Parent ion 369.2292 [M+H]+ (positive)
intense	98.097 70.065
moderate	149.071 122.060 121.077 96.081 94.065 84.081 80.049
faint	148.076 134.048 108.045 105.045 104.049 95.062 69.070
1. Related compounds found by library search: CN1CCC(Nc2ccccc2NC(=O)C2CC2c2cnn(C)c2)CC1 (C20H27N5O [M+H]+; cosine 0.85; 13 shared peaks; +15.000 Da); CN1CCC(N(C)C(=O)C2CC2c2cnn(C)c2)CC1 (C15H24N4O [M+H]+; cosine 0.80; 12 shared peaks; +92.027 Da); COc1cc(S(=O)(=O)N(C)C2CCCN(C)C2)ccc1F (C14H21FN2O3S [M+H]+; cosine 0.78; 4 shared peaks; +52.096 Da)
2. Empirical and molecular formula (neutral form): C21H28N4O2
3. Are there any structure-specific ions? 70.065 = pyrrolinium (proline/pyrrolidine immonium)
4. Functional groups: amide; tertiary amine; benzene ring; pyrrolidine; pyrazole
5. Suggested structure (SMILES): O(CCN1CCCC1)c1ccc(N(C)C(=O)C2CC2c2cnn(C)c2)cc1
6. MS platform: Bruker timsTOF Pro 2
7. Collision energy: 60 eV
8. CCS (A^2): 184.8
